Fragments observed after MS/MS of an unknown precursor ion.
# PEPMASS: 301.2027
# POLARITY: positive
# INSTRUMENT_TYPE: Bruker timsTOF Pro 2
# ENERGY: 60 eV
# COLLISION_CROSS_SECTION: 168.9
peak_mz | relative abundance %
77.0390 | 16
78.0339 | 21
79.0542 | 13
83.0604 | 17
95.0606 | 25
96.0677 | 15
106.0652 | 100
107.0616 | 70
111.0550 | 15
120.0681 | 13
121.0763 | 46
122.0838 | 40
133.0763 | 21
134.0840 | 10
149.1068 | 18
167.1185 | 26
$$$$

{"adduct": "[M+H]+", "neutral_mass": "300.1950", "precursor_ion": "C17H25N4O+", "formula": "C17H24N4O", "rdbe": "8", "smiles": "Cn1ccnc1C1OCCCC1CNCCc1cccnc1"}
